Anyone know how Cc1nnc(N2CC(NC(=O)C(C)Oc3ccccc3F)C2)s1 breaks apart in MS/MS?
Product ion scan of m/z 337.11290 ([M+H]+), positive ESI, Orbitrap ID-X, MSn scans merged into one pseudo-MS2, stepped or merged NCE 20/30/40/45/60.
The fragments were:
MZ=52.01814|INT=5
MZ=56.97929|INT=15
MZ=57.04458|INT=4
MZ=68.03678|INT=9
MZ=79.02900|INT=4
MZ=83.99016|INT=41
MZ=96.05549|INT=4
MZ=97.03958|INT=14
MZ=111.00109|INT=6
MZ=112.00880|INT=8
MZ=128.02742|INT=4
MZ=137.08202|INT=5
MZ=152.02759|INT=100
MZ=153.03536|INT=24
MZ=154.04321|INT=15
MZ=169.05420|INT=3
MZ=170.06200|INT=5
MZ=197.08543|INT=3
MZ=226.08832|INT=10
MZ=337.11255|INT=45
